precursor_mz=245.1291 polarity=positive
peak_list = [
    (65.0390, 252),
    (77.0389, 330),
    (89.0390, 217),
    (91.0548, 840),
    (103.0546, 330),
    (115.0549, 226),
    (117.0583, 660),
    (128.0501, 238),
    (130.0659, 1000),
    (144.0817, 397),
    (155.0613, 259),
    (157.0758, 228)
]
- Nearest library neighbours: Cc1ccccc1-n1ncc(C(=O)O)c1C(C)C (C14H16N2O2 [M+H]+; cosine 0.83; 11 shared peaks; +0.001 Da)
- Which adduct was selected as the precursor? [M+H]+
- Neutral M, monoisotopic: 244.1212
- MolecularFormula: C14H16N2O2
- Rings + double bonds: 8
- Connectivity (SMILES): CCCc1c(C(=O)O)cnn1-c1ccccc1C
- Instrument: Bruker timsTOF Pro 2
- Energy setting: 60 eV
- Collision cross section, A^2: 154.4
